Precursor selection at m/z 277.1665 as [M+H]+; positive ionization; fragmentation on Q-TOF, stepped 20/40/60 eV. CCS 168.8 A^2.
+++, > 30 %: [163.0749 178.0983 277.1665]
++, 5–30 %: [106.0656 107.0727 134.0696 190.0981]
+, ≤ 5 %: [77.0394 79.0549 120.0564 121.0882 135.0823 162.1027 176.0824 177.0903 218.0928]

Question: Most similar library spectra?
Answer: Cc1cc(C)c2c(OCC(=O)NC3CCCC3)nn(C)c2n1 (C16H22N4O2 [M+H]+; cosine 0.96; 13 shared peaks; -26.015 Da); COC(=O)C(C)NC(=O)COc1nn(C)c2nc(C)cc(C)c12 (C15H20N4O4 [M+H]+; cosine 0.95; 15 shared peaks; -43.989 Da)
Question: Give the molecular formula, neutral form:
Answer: C14H20N4O2
Question: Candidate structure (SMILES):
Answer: O=C(COc1nn(C)c2nc(C)cc(C)c12)NC(C)C
